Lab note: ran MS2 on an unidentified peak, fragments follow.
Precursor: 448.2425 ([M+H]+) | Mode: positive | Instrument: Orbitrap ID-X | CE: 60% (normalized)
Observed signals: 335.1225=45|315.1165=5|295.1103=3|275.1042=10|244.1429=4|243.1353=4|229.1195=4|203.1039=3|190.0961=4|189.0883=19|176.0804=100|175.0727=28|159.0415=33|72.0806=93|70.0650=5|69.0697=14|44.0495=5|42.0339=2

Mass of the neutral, [M+H]+ basis: 448.2425 - 1.0073 = 447.2352 Da
Of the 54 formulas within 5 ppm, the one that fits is C22H28F3N7 (-1.4 ppm, RDBE 11).
Breaking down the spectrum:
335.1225 C15H14F3N6+, loss of C7H15N
315.1165 C15H13F2N6+, loss of C7H16FN
244.1429 C12H16N6+, loss of C10H13F3N
72.0806 C4H10N+, loss of C18H19F3N6
70.0650 C4H8N+, loss of C18H21F3N6
69.0697 C5H9+, loss of C17H20F3N7
44.0495 C2H6N+, loss of C20H23F3N6
Solution: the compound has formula C22H28F3N7 and SMILES CC(C1CC1)n1cnc2c(NCc3cccc(C(F)(F)F)c3)nc(NCCN(C)C)nc21.
